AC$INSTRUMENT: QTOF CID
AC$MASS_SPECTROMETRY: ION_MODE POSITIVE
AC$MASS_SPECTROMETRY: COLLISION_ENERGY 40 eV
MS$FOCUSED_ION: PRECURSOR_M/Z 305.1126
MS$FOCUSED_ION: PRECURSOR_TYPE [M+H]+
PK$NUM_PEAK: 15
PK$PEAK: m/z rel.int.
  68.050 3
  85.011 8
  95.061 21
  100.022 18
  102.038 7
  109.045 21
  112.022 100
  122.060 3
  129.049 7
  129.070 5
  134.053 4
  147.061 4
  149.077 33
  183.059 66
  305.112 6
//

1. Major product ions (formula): 183.059 C8H11N2OS+, 149.077 C10H10F+, 147.061 C10H8F+, 129.070 C10H9+, 129.049 C5H9N2S+, 112.022 C5H6NS+, 109.045 C7H6F+, 100.022 C4H6NS+
2. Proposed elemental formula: C16H17FN2OS
3. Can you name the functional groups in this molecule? amide, benzene ring, thiazole, aryl fluoride
4. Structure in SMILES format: Fc1ccc(C2CC(C(=O)NCc3scnc3C)C2)cc1
